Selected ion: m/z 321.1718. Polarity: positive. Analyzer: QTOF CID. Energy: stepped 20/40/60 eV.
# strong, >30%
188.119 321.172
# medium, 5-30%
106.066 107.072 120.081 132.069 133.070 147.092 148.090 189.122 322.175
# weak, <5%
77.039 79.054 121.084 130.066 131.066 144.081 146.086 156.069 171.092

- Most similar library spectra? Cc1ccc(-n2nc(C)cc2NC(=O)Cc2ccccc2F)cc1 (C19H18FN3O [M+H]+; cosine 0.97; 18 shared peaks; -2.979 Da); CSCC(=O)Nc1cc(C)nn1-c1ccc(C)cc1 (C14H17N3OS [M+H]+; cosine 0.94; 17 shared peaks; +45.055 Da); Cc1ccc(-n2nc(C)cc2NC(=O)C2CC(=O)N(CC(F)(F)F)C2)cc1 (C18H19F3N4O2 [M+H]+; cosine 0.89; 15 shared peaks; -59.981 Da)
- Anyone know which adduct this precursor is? [M+H]+
- Candidate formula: C19H20N4O
- Output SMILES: c1cc(-n2nc(C)cc2NC(=O)CCc2ccncc2)ccc1C
- Name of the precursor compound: N-[3-methyl-1-(4-methylphenyl)-1H-pyrazol-5-yl]-3-(pyridin-4-yl)propanamide
